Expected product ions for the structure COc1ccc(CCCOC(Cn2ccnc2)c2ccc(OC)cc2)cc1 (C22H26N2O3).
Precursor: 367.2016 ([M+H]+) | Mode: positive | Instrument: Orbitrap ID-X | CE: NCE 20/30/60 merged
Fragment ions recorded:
m/e | Intensity
69.0445 | 13
91.0540 | 8
93.0696 | 2
109.0646 | 3
121.0646 | 100
135.0803 | 13
149.0961 | 40
367.2021 | 13
